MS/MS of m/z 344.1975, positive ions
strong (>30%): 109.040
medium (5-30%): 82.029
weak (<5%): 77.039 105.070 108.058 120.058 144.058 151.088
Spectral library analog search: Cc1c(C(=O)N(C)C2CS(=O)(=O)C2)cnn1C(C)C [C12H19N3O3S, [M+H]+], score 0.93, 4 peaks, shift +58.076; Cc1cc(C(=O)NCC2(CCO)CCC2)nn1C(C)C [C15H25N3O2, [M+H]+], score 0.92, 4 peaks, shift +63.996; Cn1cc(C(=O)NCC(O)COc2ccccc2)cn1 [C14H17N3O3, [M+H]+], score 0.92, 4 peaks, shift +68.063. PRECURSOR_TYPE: [M+H]+. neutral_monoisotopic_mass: 343.1896. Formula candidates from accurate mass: C10H27FN7O3P (+1.5 ppm), C19H25N3O3 (+1.8 ppm), C14H23F2N7O (-8.7 ppm), C16H26F5NO (-9.4 ppm); 40 CHNOPSFCl formulas within 10 ppm. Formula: C19H25N3O3. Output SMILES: COc1cccc(C2CC(O)CN2C(=O)c2cnn(C(C)C)c2C)c1. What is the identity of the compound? 5-(3-methoxyphenyl)-1-[5-methyl-1-(propan-2-yl)-1H-pyrazole-4-carbonyl]pyrrolidin-3-ol. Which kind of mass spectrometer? Bruker timsTOF Pro 2. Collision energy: 60 eV. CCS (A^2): 186.3.
